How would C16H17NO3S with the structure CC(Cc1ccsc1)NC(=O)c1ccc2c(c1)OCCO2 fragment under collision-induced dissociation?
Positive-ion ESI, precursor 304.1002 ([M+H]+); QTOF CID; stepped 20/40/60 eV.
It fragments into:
**big peaks, over 30%** 163.040
**mid-size peaks, 5 to 30%** 97.011; 107.013; 125.042; 135.044
**small peaks, up to 5%** 79.054; 137.060; 180.066; 304.101
CCS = 167.9
